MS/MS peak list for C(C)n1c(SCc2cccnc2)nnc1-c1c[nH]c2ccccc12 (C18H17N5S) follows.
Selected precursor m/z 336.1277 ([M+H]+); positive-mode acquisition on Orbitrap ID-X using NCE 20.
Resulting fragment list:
[[124.021,3](C6H6NS+) [213.114,22](C12H13N4+) [244.078,7](C12H12N4S+) [336.128,100](C18H18N5S+)]
